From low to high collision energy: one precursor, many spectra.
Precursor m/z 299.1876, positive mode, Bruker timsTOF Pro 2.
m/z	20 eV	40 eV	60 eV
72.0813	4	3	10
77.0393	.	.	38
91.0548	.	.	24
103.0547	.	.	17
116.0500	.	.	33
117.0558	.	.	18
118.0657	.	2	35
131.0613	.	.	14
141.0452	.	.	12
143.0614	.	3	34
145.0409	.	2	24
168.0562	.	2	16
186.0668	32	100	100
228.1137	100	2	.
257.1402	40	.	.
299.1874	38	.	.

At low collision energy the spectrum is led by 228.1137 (C13H14N3O+); at high energy, 186.0668 (C10H8N3O+) takes over.
1. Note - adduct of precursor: [M+H]+
2. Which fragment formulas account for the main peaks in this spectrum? 257.1402 C14H17N4O+, 228.1137 C13H14N3O+, 186.0668 C10H8N3O+, 168.0562 C10H6N3+, 143.0614 C9H7N2+, 141.0452 C9H5N2+, 77.0393 C6H5+
3. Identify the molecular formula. C17H22N4O
4. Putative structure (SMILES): n1(C(C)C)nc(-c2ccccc2)cc1NC(=O)N1CCCC1
5. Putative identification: N-[3-phenyl-1-(propan-2-yl)-1H-pyrazol-5-yl]pyrrolidine-1-carboxamide
